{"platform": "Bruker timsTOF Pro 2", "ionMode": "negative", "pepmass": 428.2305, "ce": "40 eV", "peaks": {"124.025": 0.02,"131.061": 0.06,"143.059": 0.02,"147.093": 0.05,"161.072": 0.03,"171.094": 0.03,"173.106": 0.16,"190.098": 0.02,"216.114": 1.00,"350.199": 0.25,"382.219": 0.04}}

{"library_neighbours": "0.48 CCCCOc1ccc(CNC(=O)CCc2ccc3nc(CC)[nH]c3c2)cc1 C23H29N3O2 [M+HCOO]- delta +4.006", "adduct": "[M+HCOO]-", "neutral_mass": "383.2321", "formula": "C21H29N5O2", "fragments": "350.199 C20H24N5O-; 216.114 C12H14N3O-; 161.072 C9H9N2O-; 147.093 C9H11N2-; 131.061 C8H7N2-", "rdbe": "10", "groups": "amide; methoxy; pyrazole", "smiles": "O(C)CCn1nccc1C12CCC(C1)C2C(=O)NCc1cnn2c1CCCC2"}
